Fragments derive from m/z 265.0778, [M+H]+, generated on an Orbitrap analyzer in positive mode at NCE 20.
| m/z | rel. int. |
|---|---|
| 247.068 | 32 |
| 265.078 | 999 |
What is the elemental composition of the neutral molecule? C13H10F2N2O2. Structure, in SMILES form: O=C(O)c1nn(-c2ccc(F)c(F)c2)c2c1CCC2. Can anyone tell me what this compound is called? 1-(3,4-difluorophenyl)-1H,4H,5H,6H-cyclopenta[c]pyrazole-3-carboxylic acid.
